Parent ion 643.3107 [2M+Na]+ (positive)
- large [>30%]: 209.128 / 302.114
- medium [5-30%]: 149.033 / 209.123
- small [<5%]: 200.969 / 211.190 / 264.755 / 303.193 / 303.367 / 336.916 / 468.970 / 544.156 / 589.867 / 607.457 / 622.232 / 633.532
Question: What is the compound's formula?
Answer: C12H21F3N4O2
Question: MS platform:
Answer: Bruker timsTOF Pro 2
Question: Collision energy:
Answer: 60 eV
Question: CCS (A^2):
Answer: 265.8
